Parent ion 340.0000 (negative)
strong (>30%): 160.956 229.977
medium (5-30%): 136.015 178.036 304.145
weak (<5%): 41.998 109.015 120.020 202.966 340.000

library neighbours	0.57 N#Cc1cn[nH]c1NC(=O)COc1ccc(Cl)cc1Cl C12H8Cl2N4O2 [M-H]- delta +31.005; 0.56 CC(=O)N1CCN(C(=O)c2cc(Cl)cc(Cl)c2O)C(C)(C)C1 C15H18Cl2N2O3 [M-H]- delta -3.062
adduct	[M-H]-
candidate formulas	C9H5F2N9S2 (-1.4 ppm), C14H7F3NO4P (+2.3 ppm), C12H9Cl2N5O3 (-2.8 ppm); 54 CHNOPSFCl formulas within 5 ppm
formula	C12H9Cl2N5O3
fragments	178.036 C6H4N5O2-
smiles	CC(Oc1ccc(Cl)cc1Cl)c1nc(-c2nonc2N)no1
instrument	Orbitrap ID-X
collision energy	15% (normalized)
